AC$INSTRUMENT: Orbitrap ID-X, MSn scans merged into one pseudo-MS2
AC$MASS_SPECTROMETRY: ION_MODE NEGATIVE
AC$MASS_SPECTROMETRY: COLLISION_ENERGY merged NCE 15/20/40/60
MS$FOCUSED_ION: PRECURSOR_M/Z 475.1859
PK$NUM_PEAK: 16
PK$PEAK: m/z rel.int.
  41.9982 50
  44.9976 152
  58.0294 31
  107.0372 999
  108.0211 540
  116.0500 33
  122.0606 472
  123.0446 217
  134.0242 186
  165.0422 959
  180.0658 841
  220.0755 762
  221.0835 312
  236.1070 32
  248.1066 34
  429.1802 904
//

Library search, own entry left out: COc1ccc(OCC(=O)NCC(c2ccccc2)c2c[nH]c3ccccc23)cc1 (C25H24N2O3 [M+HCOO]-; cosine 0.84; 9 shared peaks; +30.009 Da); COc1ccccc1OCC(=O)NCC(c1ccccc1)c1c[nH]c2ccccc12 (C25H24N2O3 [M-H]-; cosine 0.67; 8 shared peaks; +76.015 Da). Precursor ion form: [M+HCOO]-. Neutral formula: C26H26N2O4. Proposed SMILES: c1(OC)ccc(OCC(=O)NCC(c2ccc(OC)cc2)c2c[nH]c3ccccc23)cc1.
